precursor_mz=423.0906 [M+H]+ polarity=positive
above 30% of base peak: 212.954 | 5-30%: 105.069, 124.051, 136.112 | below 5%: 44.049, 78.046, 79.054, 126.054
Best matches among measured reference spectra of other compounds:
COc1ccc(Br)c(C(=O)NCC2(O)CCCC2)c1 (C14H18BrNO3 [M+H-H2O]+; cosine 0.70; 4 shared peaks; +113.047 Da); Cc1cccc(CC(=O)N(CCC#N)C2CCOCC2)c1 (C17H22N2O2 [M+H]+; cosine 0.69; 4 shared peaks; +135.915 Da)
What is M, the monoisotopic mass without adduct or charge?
422.0841
Give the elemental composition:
C19H23BrN2O4
Assign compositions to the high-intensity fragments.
212.954 C8H6BrO2+; 136.112 C9H14N+; 126.054 C6H8NO2+; 124.051 C7H8O2+; 105.069 C8H9+
Candidate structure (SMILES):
c1c(OC)ccc(Br)c1C(=O)N1C2CCC1CC1(C2)CN(C)C(=O)CO1
Which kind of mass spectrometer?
Orbitrap ID-X
Which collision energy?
NCE 60%
